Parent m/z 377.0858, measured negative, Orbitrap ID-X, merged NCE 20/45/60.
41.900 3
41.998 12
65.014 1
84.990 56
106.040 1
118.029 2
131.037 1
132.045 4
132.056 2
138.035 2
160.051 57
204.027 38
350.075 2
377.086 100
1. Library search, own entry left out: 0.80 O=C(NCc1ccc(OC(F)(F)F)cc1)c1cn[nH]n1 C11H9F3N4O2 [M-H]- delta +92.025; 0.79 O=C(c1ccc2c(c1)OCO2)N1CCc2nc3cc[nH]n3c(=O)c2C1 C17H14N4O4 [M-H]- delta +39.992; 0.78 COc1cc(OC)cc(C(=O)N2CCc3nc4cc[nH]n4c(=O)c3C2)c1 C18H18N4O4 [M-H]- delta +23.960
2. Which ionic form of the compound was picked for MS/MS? [M-H]-
3. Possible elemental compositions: C11H23FN2O7S2 (0.0 ppm), C17H13F3N4O3 (-2.4 ppm), C11H18ClF3N4O5 (+3.4 ppm); 83 CHNOPSFCl formulas within 5 ppm
4. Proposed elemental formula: C17H13F3N4O3
5. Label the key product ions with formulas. 84.990 CF3O-; 41.998 CNO-
6. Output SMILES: O=C(c1cccc(OC(F)(F)F)c1)N1CCc2nc3cc[nH]n3c(=O)c2C1
